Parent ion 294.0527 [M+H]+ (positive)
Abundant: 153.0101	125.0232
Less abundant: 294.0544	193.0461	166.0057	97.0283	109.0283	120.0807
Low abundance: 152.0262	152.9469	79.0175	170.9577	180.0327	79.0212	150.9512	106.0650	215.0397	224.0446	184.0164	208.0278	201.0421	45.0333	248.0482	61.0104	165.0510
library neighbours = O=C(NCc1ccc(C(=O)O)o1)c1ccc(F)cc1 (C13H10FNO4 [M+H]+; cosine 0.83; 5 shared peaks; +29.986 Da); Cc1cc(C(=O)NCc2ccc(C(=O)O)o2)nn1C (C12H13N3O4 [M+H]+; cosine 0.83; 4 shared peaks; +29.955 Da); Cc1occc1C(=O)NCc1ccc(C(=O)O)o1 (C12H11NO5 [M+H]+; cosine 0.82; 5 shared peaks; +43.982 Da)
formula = C14H12ClNO4
groups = carboxylic acid, amide, benzene ring, furan, aryl chloride
smiles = c1(C)cc(Cl)ccc1C(=O)NCc1ccc(C(=O)O)o1
instrument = Orbitrap ID-X
collision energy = NCE 30
